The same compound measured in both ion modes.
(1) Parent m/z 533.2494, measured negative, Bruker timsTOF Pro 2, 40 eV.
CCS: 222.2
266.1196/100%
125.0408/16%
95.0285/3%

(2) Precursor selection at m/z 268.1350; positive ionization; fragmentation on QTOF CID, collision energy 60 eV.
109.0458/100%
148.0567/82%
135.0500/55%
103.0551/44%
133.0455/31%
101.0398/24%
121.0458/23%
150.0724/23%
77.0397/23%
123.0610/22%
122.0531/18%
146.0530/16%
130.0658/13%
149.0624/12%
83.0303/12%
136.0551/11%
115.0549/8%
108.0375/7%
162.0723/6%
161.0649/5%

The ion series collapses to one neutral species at 267.1283 from 533.2494 as [2M-H]-, 267.1277 from 268.1350 as [M+H]+.
Which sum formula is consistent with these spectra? C14H18FNO3
Fragment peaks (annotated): from the [2M-H]- precursor, 266.1196 C14H17FNO3-, 125.0408 C7H6FO-, 95.0285 C6H4F-
Connectivity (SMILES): C1(C)CN(CCC(=O)O)CC(c2ccc(F)cc2)O1
